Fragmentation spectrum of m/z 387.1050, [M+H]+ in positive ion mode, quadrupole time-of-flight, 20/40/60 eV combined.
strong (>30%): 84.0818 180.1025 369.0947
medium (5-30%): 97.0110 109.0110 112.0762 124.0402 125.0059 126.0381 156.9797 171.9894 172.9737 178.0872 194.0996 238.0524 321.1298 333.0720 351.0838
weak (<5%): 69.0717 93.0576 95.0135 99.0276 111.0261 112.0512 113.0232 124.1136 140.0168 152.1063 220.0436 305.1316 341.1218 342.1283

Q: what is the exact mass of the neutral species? 386.0970. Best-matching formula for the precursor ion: C16H23N2O5S2+. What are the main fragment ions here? 369.0947 C16H21N2O4S2+; 171.9894 C6H6NOS2+; 84.0818 C5H10N+. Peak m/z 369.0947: C16H21N2O4S2+. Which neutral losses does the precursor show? H2O (water) to 369.0947. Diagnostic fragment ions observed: 84.0818 = tetrahydropyridinium (piperidine type). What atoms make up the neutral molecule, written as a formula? C16H22N2O5S2. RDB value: 7. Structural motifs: carboxylic acid; amide; sulfonamide; piperidine; thiophene. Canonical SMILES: C(=O)(O)C1CC1C(=O)NCCc1ccc(S(=O)(=O)N2CCCCC2)s1.
